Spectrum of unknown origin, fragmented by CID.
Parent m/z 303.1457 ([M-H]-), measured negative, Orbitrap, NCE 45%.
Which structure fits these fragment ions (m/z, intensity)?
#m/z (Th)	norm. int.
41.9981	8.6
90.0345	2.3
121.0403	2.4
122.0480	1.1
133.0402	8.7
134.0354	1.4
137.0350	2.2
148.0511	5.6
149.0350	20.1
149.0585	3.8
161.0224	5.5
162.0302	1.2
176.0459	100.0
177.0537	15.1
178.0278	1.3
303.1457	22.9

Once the [M-H]- adduct is accounted for, M = 303.1457 + 1.0073 = 304.1530 Da.
Exam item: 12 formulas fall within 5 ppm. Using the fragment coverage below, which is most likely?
C10H21ClN8O +1.0 ppm, 66%
C9H21N8O2P +1.5 ppm, 40%
C15H20N4O3 -1.9 ppm, 99%
C10H20F4N4O2 +2.4 ppm, 16%
C7H22ClFN8O2 -2.8 ppm, 56%
The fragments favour C15H20N4O3 (-1.9 ppm; RDBE 8).
Breaking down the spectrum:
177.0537 C8H7N3O2-, loss of C7H12NO
176.0459 C8H6N3O2-, loss of C7H13NO
161.0224 C7H3N3O2-, loss of C8H16NO
149.0585 C7H7N3O-, loss of C8H12NO2
149.0350 C7H5N2O2-, loss of C8H14N2O
148.0511 C7H6N3O-, loss of C8H13NO2
133.0402 C7H5N2O-, loss of C8H14N2O2
41.9981 CNO-, loss of C14H19N3O2; cyanate
Q: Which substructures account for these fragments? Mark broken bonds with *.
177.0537 *C(=O)N1CCc2c(nc[nH]c2=O)C1
176.0459 *C(=O)N1CCc2c(nc[nH]c2=O)C1
149.0585 *N1CCc2c(nc[nH]c2=O)C1
148.0511 *N1CCc2c(nc[nH]c2=O)C1
Compound: C(=O)(C(=O)N1CCc2c(nc[nH]c2=O)C1)N1CCC(C)CC1; Formula: C15H20N4O3
